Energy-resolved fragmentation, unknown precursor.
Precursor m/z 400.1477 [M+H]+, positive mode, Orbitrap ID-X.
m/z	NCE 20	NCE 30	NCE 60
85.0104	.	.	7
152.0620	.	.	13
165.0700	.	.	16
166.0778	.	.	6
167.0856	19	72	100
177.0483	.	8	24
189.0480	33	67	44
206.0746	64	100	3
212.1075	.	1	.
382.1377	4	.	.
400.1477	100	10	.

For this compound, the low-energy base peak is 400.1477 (C24H22N3OS+) and the high-energy base peak is 167.0856 (C13H11+).
Identify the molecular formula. C24H21N3OS
Ontology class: Benzene and substituted derivatives / Diphenylmethanes
Write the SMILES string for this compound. O=C(NCCc1csc(-c2ccccn2)n1)C(c1ccccc1)c1ccccc1
